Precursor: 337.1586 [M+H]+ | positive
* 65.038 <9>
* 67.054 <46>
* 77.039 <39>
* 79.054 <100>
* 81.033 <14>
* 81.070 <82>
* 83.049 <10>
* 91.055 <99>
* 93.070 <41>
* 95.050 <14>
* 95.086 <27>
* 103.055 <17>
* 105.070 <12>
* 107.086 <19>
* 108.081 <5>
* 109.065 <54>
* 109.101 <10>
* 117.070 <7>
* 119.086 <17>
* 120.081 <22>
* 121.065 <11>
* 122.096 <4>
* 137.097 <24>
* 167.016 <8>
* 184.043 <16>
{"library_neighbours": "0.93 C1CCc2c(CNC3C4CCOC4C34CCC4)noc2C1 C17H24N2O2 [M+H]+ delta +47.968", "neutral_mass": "336.1508", "candidate_formulas": "C17H24N2O3S (+1.7 ppm), C18H17FN6 (+4.3 ppm), C10H24F3N4O3P (-7.4 ppm), C13H26ClN4O2P (+9.3 ppm); 50 CHNOPSFCl formulas within 10 ppm", "formula": "C17H24N2O3S", "fragments": "109.065 C7H9O+; 95.086 C7H11+; 93.070 C7H9+; 91.055 C7H7+; 81.070 C6H9+; 79.054 C6H7+; 77.039 C6H5+; 67.054 C5H7+", "diagnostic_ions": "91.055 = benzyl/tropylium, 77.039 = phenyl", "rdbe": "7", "smiles": "O=S(N)(=O)c1ccc(CCNC2C3CCOC3C23CCC3)cc1", "instrument": "Bruker timsTOF Pro 2", "collision_energy": "40 eV", "ccs": "178.9"}
